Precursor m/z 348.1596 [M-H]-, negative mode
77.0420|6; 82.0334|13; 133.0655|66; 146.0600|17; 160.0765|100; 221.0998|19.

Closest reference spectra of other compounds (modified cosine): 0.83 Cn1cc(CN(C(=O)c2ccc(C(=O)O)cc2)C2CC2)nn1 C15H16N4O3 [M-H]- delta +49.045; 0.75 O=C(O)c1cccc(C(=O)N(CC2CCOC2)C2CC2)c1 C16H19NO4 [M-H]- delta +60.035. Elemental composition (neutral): C22H23NO3. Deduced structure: Cc1ccccc1C1CC(N(C(=O)c2ccc(C(=O)O)cc2)C2CC2)C1. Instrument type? Bruker timsTOF Pro 2. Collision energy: 40 eV. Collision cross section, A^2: 210.7.
